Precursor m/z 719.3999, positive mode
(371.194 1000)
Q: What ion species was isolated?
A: [2M+Na]+
Q: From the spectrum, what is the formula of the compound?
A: C19H28N2O4
Q: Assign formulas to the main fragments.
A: 371.194 C19H28N2NaO4+
Q: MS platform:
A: Bruker timsTOF Pro 2
Q: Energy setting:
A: 20 eV
Q: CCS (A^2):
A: 257.3
